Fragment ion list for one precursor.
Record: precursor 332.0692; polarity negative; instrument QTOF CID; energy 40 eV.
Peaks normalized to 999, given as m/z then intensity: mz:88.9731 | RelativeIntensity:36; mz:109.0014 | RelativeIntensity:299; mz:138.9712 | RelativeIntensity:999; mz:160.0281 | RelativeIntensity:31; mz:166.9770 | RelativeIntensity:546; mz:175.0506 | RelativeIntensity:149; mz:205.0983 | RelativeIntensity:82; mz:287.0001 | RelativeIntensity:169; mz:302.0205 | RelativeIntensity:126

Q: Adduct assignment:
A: [M-H]-
Q: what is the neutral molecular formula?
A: C13H14F3N3O2S
Q: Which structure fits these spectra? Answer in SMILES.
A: COc1ccc(C(C)Nc2nnc(C(F)(F)F)s2)cc1OC
